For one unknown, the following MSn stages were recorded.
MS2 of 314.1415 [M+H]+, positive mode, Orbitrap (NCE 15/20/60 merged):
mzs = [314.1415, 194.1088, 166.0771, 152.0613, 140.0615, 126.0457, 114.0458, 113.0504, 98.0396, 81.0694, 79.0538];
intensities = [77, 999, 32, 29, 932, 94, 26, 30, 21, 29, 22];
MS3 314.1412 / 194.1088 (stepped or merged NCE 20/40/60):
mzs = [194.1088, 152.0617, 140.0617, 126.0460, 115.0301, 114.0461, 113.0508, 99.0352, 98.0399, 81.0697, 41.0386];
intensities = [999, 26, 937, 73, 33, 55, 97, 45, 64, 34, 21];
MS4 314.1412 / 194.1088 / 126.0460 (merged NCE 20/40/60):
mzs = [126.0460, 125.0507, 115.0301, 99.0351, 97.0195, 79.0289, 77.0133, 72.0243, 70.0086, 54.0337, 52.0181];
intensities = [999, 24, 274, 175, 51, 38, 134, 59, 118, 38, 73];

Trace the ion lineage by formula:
C16H17FN5O+, minus C6H4N2O gives C10H13FN3+, minus C5H8 gives C5H5FN3+
Molecular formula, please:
C16H16FN5O
Annotated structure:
N#Cc1ccnc(OCC2CCCN(c3ncc(F)cn3)C2)c1
